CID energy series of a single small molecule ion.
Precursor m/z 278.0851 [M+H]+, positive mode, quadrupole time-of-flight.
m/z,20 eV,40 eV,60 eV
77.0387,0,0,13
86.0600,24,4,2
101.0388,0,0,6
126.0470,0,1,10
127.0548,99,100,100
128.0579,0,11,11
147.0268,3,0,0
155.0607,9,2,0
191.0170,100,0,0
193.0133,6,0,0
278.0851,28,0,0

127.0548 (C10H7+) becomes the base peak at high energy, while 191.0170 (C10H7O2S+) holds that role at low energy.
{"fragments": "191.0170 C10H7O2S+; 127.0548 C10H7+; 126.0470 C10H6+; 86.0600 C4H8NO+; 77.0387 C6H5+", "formula": "C14H15NO3S", "smiles": "O=S(=O)(c1ccc2ccccc2c1)N1CCOCC1"}
